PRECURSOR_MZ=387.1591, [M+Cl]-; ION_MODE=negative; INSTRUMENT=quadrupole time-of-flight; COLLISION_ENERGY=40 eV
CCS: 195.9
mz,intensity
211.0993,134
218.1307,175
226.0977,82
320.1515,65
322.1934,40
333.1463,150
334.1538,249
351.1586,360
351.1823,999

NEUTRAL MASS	352.1899
CANDIDATE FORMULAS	C20H24N4O2 (-0.6 ppm), C19H29ClN2O2 (-5.8 ppm), C12H25FN6O5 (+7.5 ppm); 36 CHNOPSFCl formulas within 10 ppm
FORMULA	C20H24N4O2
SMILES	NC(=O)C1CCCN1Cc1cccc(NC(=O)C(N)c2ccccc2)c1
